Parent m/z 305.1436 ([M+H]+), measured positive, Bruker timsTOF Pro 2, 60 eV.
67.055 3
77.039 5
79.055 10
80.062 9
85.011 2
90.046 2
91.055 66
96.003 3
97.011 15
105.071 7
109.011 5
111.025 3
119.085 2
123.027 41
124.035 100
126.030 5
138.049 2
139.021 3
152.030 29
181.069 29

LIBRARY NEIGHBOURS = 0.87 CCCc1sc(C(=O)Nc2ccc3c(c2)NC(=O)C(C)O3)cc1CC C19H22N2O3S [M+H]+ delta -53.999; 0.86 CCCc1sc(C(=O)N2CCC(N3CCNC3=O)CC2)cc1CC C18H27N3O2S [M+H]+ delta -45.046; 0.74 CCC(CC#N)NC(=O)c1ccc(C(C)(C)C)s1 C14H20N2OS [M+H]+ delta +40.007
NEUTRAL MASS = 304.1358
FORMULA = C15H20N4OS
GROUPS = amide, thiophene
SMILES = CCCc1sc(C(=O)N2CC(n3cncn3)C2)cc1CC
